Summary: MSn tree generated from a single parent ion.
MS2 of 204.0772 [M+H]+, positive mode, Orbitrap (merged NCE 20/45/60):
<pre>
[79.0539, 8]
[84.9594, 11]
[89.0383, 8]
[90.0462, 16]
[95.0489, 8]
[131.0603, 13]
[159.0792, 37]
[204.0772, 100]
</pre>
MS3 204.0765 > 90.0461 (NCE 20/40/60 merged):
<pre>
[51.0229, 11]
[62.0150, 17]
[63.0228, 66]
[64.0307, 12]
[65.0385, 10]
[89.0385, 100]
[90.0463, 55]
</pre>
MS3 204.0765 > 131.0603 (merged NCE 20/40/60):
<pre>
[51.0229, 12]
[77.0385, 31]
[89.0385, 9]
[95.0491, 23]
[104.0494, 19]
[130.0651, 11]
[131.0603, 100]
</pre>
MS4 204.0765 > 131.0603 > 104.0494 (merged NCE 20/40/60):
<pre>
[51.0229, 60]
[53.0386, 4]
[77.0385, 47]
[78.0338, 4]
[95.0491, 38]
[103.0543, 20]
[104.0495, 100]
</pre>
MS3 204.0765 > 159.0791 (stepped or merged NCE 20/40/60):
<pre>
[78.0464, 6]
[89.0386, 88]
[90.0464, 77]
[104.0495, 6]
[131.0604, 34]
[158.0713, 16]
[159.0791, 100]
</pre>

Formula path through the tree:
C10H10N3O2+ -(C3H4N3O2)-> C7H6+
C10H10N3O2+ -(CHO2)-> C9H9N3+
1. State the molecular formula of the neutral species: C10H9N3O2
2. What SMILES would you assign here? O=C(O)Cc1ccc(-n2cnnc2)cc1
